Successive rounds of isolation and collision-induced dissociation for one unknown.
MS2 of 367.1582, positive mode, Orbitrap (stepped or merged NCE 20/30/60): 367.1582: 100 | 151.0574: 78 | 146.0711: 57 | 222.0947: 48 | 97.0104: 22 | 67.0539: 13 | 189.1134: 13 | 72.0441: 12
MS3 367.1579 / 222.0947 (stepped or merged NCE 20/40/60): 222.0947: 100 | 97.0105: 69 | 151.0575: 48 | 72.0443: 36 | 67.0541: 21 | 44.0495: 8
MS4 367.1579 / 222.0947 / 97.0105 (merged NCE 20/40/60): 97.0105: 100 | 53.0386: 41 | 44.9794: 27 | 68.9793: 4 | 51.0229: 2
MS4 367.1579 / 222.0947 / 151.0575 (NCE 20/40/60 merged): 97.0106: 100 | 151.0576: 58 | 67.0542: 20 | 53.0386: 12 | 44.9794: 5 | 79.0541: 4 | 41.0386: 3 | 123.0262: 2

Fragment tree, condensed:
C20H23N4OS+, minus C8H7N3 gives C12H16NOS+, minus C7H11NO gives C5H5S+
C20H23N4OS+, minus C8H7N3 gives C12H16NOS+, minus C3H5NO gives C9H11S+
1. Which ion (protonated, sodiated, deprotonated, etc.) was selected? [M+H]+
2. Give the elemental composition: C20H22N4OS
3. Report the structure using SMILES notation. O=C(NCCn1cc(-c2cccnc2)cn1)C1(c2cccs2)CCCC1
